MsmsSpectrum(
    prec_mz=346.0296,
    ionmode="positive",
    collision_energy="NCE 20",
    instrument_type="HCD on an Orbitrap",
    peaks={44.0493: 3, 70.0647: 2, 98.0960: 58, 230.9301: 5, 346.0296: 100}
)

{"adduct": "[M+H]+", "formula": "C13H16INO2", "smiles": "CN1CCC(OC(=O)c2ccccc2I)CC1"}
